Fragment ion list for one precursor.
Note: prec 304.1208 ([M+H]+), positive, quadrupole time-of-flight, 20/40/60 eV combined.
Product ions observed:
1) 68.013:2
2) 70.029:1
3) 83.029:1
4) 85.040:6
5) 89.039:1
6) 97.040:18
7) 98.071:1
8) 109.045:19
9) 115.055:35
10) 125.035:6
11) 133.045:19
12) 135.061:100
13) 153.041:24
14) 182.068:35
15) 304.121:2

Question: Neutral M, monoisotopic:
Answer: 303.1132
Question: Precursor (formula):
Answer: C14H15FN5O2+
Question: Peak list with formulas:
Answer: 182.068 C6H8N5O2+; 135.061 C9H8F+; 115.055 C9H7+
Question: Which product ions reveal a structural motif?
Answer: 109.045 = fluorobenzyl
Question: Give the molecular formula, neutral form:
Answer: C14H14FN5O2
Question: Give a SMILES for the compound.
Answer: NC(=O)Cn1cc(C(=O)N2CCC2c2ccccc2F)nn1
